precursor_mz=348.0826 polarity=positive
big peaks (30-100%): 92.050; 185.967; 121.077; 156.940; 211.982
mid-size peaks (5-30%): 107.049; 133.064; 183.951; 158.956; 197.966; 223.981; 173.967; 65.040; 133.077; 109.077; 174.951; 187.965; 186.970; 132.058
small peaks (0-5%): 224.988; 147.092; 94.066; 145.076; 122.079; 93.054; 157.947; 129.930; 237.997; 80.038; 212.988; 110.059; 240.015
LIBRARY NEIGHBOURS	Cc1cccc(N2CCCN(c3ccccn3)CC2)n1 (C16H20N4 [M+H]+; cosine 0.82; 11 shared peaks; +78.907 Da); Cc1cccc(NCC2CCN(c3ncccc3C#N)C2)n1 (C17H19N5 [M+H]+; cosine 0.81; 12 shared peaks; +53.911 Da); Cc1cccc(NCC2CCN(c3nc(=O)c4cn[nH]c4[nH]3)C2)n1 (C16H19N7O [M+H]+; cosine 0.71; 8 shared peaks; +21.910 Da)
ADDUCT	[M+H]+
FORMULA	C15H18BrN5
FRAGMENTS	211.982 C7H7BrN3+; 185.967 C5H5BrN3+; 156.940 C4H2BrN2+; 121.077 C7H9N2+; 92.050 C6H6N+
GROUPS	pyridine, pyrrolidine, pyrimidine, aryl bromide
SMILES	c1(N2CCC(CNc3cccc(C)n3)C2)ncc(Br)cn1
NAME	N-{[1-(5-bromopyrimidin-2-yl)pyrrolidin-3-yl]methyl}-6-methylpyridin-2-amine
INSTRUMENT	Bruker timsTOF Pro 2
COLLISION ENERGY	60 eV
CCS	169.9
